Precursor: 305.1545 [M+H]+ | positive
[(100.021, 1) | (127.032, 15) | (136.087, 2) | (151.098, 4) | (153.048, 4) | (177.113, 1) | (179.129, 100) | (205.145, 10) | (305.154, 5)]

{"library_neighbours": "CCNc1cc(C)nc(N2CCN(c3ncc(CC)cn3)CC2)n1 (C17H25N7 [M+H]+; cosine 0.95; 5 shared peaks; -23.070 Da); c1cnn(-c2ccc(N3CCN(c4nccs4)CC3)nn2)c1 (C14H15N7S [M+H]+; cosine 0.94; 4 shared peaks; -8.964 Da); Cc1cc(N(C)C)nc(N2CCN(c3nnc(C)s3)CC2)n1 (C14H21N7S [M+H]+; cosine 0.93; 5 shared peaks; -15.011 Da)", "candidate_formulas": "C8H19F3N6O3 (+0.5 ppm), C14H20N6S (+0.7 ppm), C9H23F2N4O3P (-1.2 ppm), C21H20O2 (+2.9 ppm); 15 CHNOPSFCl formulas within 5 ppm", "formula": "C14H20N6S", "instrument": "Orbitrap ID-X", "collision_energy": "NCE 45"}
